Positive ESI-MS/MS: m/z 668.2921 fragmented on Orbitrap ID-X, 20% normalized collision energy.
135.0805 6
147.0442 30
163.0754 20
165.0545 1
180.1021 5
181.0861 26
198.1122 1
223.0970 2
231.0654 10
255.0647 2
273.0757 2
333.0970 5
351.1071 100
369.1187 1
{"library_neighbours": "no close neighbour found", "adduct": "[M+NH4]+", "neutral_mass": "650.2575", "formula": "C32H42O14", "smiles": "c1cc(C=CC(=O)OC2C(OCC3=COC(OC(=O)CC(C)C)C4C3CCC4(O)COC(C)=O)OC(CO)C(O)C2O)ccc1O"}
